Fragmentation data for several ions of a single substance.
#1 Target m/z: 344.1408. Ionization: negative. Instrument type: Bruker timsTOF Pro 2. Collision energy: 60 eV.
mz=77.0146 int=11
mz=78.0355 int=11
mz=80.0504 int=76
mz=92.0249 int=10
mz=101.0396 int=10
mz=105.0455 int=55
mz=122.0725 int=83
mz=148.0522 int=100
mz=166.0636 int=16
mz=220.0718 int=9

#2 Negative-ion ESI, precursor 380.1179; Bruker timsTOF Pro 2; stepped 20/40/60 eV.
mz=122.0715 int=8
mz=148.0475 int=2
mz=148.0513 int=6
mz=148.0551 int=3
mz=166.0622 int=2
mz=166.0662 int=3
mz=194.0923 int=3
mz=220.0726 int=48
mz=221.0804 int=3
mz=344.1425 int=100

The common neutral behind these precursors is 345.1481 from 344.1408 as [M-H]-; 345.1485 from 380.1179 as [M+Cl]-.
Q: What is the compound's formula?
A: C18H20FN3O3
Q: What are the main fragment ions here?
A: from the [M+Cl]- precursor, 344.1425 C18H19FN3O3-; 220.0726 C10H10N3O3-; 194.0923 C9H12N3O2-; 148.0513 C7H6N3O-; 122.0715 C6H8N3-
Q: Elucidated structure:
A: c1cc(F)cc(C(C)C(=O)Nc2n[nH]c(C(=O)OCC)c2C2CC2)c1
Q: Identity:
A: ethyl 4-cyclopropyl-3-[2-(3-fluorophenyl)propanamido]-1H-pyrazole-5-carboxylate
